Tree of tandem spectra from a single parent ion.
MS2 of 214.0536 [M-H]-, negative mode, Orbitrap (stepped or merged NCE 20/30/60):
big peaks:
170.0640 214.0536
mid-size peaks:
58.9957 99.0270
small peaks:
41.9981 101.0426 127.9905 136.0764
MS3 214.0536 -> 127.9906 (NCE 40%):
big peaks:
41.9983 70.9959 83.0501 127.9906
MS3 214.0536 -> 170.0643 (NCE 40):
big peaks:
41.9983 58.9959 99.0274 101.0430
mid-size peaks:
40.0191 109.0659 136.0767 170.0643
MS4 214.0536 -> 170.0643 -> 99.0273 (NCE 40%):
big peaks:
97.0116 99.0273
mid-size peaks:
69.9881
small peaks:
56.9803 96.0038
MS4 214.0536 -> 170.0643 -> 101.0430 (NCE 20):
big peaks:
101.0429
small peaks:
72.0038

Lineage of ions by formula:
C9H12NO3S- -(CO2)-> C8H12NOS- -(C3H5NO)-> C5H7S-
C9H12NO3S- -(CO2)-> C8H12NOS- -(C3H3NO)-> C5H9S-
Q: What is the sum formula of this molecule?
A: C9H13NO3S
Q: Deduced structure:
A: O=C(O)C1CSC2(CCCC2)C(=O)N1
Q: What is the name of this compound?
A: (8S)-10-OXO-6-THIA-9-AZASPIRO[4.5]DECANE-8-CARBOXYLIC ACID
